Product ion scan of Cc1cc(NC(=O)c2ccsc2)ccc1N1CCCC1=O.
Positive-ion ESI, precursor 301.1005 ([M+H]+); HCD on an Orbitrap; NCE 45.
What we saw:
**strong [30-100%]** 110.9895, 189.1022
**medium [5-30%]** 108.0440, 132.0441, 138.0547, 283.0910, 301.1014
**weak [0-5%]** 80.0491, 85.0102, 174.0912, 216.0481, 217.0973
